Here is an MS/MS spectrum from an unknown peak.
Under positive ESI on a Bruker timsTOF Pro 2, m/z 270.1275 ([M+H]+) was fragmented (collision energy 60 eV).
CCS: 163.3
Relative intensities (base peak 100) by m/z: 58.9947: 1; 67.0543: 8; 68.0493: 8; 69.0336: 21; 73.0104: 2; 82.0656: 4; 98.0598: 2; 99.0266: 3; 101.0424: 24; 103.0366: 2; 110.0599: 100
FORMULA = C12H19N3O2S
SMILES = Cc1nc(CNC(=O)NCC2CCCS2)oc1C
